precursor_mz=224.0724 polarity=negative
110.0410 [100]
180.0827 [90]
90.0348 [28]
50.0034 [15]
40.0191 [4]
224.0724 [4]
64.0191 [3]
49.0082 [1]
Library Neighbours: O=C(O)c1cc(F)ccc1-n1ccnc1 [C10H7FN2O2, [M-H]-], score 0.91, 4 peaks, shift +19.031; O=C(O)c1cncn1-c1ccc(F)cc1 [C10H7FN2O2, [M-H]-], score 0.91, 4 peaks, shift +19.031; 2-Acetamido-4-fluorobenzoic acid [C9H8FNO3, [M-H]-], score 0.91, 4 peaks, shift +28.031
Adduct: [M-H]-
Neutral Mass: 225.0801
Formula: C11H12FNO3
Precursor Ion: C11H11FNO3-
Fragments: 180.0827 C10H11FNO-, 110.0410 C6H5FN-, 90.0348 C6H4N-, 50.0034 C3N-, 40.0191 C2H2N-
Groups: carboxylic acid, amide, benzene ring, aryl fluoride
Smiles: CC(C)C(=O)Nc1cccc(F)c1C(=O)O
Instrument: Orbitrap ID-X, MSn scans merged into one pseudo-MS2
Collision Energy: NCE 15/20/40/60 merged
